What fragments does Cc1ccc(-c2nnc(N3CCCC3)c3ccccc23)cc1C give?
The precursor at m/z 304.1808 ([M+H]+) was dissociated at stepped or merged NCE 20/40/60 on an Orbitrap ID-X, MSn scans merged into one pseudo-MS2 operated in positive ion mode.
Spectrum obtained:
<x>75.0228 77.0384 79.0541 103.0541 105.0697 107.0853 129.0445 130.0398 233.1072 235.1229 249.1384 276.1495 304.1808</x>
<int>2 3 6 3 7 4 7 3 18 9 8 2 100</int>
<label>"" "C6H5+" "" "C8H7+" "C8H9+" "C8H11+" "C8H5N2+" "" "C16H13N2+" "C16H15N2+" "" "C18H18N3+" "C20H22N3+"</label>
